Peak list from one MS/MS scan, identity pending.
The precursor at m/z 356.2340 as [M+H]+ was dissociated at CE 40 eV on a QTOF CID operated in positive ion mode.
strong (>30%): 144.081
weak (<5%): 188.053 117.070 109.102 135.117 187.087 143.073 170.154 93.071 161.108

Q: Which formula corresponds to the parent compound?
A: C21H29N3O2
Q: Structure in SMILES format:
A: O=C(NCCc1cccc2[nH]ccc12)NC1CCC2(CCOCC2)CC1
